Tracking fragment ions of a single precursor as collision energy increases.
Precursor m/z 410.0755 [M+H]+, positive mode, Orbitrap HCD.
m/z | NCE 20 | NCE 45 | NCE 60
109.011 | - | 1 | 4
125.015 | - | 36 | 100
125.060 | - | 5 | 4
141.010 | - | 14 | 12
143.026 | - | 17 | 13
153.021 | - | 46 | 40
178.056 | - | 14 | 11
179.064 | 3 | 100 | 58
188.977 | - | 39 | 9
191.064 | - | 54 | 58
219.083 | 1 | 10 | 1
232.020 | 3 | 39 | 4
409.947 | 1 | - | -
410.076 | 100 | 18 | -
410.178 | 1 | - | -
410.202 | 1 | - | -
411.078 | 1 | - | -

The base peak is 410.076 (C18H21ClN3O2S2+) when the collision energy is low and 125.015 (C7H6Cl+) when it is high.
1. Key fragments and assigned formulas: 232.020 C9H11ClNO2S+; 191.064 C10H11N2S+; 188.977 C7H6ClO2S+; 179.064 C9H11N2S+; 178.056 C9H10N2S+; 125.015 C7H6Cl+
2. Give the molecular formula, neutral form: C18H20ClN3O2S2
3. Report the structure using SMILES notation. Cc1nn(CCNS(=O)(=O)c2cccc(Cl)c2C)c(C)c1-c1ccsc1
